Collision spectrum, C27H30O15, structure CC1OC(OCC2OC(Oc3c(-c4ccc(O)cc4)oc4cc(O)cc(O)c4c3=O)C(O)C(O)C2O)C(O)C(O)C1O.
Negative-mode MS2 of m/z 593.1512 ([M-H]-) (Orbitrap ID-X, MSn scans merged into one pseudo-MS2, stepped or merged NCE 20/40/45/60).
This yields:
    {107.014, 82}
    {129.035, 104}
    {132.022, 62}
    {182.037, 70}
    {183.045, 145}
    {185.024, 145}
    {187.040, 40}
    {211.040, 140}
    {213.019, 55}
    {227.035, 562}
    {229.050, 85}
    {255.030, 881}
    {256.038, 45}
    {284.032, 1000}
    {285.040, 392}
    {593.152, 75}
